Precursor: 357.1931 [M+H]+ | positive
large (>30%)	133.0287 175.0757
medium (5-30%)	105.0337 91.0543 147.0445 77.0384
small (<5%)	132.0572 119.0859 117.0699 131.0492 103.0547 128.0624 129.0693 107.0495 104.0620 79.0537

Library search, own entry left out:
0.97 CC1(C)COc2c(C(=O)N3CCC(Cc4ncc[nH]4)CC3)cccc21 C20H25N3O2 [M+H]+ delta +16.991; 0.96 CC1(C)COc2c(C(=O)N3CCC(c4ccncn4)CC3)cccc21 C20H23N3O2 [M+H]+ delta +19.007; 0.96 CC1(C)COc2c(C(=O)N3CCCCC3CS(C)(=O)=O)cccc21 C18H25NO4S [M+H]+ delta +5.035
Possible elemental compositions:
C19H24N4O3 (+2.8 ppm), C19H27ClF2N2 (+7.7 ppm), C12H29FN6OS2 (+8.4 ppm); 49 CHNOPSFCl formulas within 10 ppm
What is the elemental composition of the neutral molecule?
C19H24N4O3
Annotated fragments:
175.0757 C11H11O2+; 147.0445 C9H7O2+; 133.0287 C8H5O2+; 132.0572 C7H6N3+; 119.0859 C9H11+; 105.0337 C7H5O+; 91.0543 C7H7+; 77.0384 C6H5+
Indicative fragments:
105.0337 = benzoyl, 77.0384 = phenyl
SMILES:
COC1CN(C(=O)c2cccc3c2OCC3(C)C)CC1c1cn(C)nn1
Instrument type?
Bruker timsTOF Pro 2
Collision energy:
60 eV
Collision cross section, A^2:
187.7
